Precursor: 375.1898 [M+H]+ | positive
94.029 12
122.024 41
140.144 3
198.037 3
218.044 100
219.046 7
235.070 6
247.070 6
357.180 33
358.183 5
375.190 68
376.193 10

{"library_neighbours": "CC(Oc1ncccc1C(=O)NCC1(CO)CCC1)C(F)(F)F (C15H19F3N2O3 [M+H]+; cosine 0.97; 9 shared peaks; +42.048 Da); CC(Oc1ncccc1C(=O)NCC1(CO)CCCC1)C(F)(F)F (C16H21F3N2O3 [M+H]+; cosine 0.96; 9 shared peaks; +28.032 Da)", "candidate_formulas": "C11H25F3N8OS (+0.3 ppm), C18H25F3N2O3 (+2.1 ppm), C16H30F3O4P (-2.3 ppm), C16H22F4N6 (-4.5 ppm); 76 CHNOPSFCl formulas within 10 ppm", "formula": "C18H25F3N2O3", "fragments": "357.180 C18H24F3N2O2+; 247.070 C10H10F3N2O2+; 235.070 C9H10F3N2O2+; 218.044 C9H7F3NO2+; 140.144 C9H18N+", "smiles": "CC(Oc1ncccc1C(=O)NCC1(CCO)CCCCC1)C(F)(F)F", "name": "N-{[1-(2-hydroxyethyl)cyclohexyl]methyl}-2-[(1,1,1-trifluoropropan-2-yl)oxy]pyridine-3-carboxamide", "instrument": "Bruker timsTOF Pro 2", "collision_energy": "stepped 20/40/60 eV", "ccs": "179.8"}
